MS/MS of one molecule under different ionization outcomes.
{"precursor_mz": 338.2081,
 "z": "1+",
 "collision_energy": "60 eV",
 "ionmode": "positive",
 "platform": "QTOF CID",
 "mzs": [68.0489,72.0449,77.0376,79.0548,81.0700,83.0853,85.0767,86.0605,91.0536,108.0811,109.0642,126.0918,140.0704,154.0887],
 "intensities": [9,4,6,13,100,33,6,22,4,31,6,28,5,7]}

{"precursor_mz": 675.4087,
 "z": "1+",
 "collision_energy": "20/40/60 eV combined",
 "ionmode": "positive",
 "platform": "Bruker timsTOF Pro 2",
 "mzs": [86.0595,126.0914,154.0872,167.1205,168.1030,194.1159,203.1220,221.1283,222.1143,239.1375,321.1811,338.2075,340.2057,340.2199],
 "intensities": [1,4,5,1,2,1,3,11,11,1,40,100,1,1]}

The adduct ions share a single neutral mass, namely 337.2008 from 338.2081 as [M+H]+, 337.2007 from 675.4087 as [2M+H]+.
1. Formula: C17H27N3O4
2. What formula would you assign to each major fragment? from the [2M+H]+ precursor, 338.2075 C17H28N3O4+; 321.1811 C17H25N2O4+; 222.1143 C12H16NO3+; 221.1283 C12H17N2O2+; 154.0872 C8H12NO2+
3. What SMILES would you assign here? C1CCC(C(N)=O)CC1C(=O)NCC1(O)CN(C(=O)C2CCC2)C1
